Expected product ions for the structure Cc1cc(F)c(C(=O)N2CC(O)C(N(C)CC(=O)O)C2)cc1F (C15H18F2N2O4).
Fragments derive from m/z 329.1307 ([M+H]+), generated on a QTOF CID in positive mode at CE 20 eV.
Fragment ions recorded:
329.131 | 100.0% / 283.126 | 96.0% / 155.031 | 84.3% / 222.073 | 16.2% / 285.105 | 7.1% / 301.136 | 6.4%
240.084 | 6.1% / 102.056 | 6.0% / 90.055 | 4.8% / 311.121 | 4.2% / 129.103 | 3.9% / 111.092 | 2.6%
CCS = 173.8
